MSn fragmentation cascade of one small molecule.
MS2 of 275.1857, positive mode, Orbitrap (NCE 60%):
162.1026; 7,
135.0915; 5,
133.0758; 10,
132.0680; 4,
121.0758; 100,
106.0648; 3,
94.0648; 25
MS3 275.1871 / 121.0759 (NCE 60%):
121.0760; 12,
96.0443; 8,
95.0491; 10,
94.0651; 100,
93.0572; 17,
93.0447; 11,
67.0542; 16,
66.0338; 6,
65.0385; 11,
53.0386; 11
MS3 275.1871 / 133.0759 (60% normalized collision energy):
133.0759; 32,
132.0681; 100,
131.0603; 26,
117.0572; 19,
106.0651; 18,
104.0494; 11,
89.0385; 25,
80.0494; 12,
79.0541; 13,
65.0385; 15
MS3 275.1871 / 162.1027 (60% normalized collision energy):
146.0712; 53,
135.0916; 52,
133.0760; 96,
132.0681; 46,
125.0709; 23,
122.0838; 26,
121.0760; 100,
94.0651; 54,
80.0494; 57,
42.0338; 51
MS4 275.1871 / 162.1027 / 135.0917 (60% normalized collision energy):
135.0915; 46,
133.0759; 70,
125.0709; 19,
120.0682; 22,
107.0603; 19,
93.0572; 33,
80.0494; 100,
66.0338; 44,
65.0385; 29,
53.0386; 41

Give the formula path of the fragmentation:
C15H23N4O+, minus C8H14N2O gives C7H9N2+
C15H23N4O+, minus C7H14N2O gives C8H9N2+
C15H23N4O+, minus C6H11NO gives C9H12N3+, minus CHN gives C8H11N2+
Q: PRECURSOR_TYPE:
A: [M+H]+
Q: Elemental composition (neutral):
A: C15H22N4O
Q: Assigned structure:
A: Nc1ccnc2c1CN(CC(=O)NCC1CCC1)CC2
